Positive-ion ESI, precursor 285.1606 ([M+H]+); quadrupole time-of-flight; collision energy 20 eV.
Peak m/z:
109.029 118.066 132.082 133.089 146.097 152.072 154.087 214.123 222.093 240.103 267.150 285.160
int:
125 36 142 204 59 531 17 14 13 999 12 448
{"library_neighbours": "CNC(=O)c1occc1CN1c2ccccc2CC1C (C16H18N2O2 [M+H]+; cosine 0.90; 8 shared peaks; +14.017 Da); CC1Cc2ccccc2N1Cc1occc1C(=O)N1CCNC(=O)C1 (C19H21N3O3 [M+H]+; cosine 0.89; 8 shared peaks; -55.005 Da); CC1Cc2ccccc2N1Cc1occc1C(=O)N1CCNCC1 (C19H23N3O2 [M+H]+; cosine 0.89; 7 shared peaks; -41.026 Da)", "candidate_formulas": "C9H22ClFN6O (+2.0 ppm), C17H20N2O2 (+3.0 ppm), C13H26ClFO3 (-7.5 ppm), C10H17FN8O (+8.4 ppm); 22 CHNOPSFCl formulas within 10 ppm", "formula": "C17H20N2O2", "fragments": "240.103 C15H14NO2+, 152.072 C8H10NO2+, 146.097 C10H12N+, 133.089 C9H11N+, 132.082 C9H10N+, 118.066 C8H8N+, 109.029 C6H5O2+", "neutral_losses": "C2H7N (dimethylamine or ethylamine) to 240.103", "rdbe": "9", "smiles": "CCNC(=O)c1ccoc1CN1c2ccccc2CC1C"}
